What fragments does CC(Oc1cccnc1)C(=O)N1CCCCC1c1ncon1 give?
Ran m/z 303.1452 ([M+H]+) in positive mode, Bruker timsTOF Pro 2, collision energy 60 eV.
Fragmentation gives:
96.045 100
82.066 32
84.081 22
110.097 22
96.056 20
78.034 7
80.050 5
137.071 4
94.066 3
124.051 3
138.079 3
